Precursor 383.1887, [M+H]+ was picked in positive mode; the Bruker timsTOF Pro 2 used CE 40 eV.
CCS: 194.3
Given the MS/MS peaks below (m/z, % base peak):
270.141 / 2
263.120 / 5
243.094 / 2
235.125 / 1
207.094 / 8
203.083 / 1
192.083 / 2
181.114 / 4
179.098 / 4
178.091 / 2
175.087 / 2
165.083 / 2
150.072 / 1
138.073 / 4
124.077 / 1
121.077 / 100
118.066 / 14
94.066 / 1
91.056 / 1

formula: C21H23FN4O2
smiles: CN1C(=O)CC(C(=O)N2CCN(c3ccccc3F)CC2)C1c1cccnc1
